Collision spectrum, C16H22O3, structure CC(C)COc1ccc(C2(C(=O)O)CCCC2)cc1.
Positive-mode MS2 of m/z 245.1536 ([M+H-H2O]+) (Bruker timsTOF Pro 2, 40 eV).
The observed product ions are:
mass|Int.
107.0499|1.000
123.0423|0.084
132.0575|0.054
145.0671|0.054
147.0416|0.037
148.0524|0.057
159.1178|0.050
161.0602|0.039
161.0977|0.063
Ion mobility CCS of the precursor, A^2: 158.3
